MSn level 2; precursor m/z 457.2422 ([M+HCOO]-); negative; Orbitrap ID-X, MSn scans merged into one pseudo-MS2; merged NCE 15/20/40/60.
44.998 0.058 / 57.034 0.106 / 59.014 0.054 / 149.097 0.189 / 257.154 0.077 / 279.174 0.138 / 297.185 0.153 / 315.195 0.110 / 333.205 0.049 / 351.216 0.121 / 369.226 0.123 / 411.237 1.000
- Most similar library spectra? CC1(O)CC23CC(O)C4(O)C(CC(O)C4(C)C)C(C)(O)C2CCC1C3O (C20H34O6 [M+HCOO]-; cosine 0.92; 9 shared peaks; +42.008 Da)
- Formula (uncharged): C22H36O7
- What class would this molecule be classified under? Prenol lipids / Diterpenoids
- Annotation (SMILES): CC(=O)OC1C2CCC3C(C)(O)C4CC(O)C(C)(C)C4(O)C(O)CC13CC2(C)O
- Library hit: Grayanotoxin i
- Where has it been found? Eubotryoides grayana, Rhododendron luteum and others
